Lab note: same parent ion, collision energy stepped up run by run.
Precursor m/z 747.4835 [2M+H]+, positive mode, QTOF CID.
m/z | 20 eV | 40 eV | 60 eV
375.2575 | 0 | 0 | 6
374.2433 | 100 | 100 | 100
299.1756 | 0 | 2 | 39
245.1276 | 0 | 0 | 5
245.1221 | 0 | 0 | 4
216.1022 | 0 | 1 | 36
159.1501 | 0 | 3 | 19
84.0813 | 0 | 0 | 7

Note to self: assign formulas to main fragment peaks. 374.2433 C21H32N3O3+, 299.1756 C18H23N2O2+, 216.1022 C13H14NO2+, 159.1501 C8H19N2O+
What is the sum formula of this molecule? C21H31N3O3
SMILES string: Cc1ccc(N2CCC(C(=O)N3CCC(OCCCN)CC3)C2=O)cc1C
Name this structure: 3-[4-(3-aminopropoxy)piperidine-1-carbonyl]-1-(3,4-dimethylphenyl)pyrrolidin-2-one
